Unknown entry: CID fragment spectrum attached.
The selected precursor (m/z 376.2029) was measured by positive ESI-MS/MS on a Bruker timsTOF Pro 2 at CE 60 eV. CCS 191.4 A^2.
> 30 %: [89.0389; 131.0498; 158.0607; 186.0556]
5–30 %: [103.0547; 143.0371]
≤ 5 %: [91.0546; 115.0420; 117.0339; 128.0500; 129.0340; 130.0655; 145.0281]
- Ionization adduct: [M+H]+
- Which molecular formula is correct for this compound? C23H25N3O2
- What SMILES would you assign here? c1ccc(CN2CCCN(C(=O)c3cn(C)c(=O)c4ccccc34)CC2)cc1
- Which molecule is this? 4-(4-benzyl-1,4-diazepane-1-carbonyl)-2-methyl-1,2-dihydroisoquinolin-1-one
